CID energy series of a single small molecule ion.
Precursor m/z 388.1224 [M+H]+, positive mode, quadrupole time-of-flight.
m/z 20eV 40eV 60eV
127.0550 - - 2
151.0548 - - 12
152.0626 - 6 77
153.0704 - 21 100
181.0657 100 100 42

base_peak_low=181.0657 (C13H9O+); base_peak_high=153.0704 (C12H9+)
1. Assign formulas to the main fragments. 181.0657 C13H9O+; 153.0704 C12H9+; 152.0626 C12H8+; 151.0548 C12H7+
2. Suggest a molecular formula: C20H21NO5S
3. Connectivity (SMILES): C1CS(=O)(=O)CCC1(NC(=O)c1ccc(-c2ccccc2)cc1)C(=O)OC
